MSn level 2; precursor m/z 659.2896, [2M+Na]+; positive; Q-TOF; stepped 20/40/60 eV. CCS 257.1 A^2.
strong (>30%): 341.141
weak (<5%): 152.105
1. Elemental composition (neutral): C13H20F2N4O3
2. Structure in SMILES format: CC1CCN(C(=O)Nc2cc(OC(F)F)n(C)n2)CC(C)O1
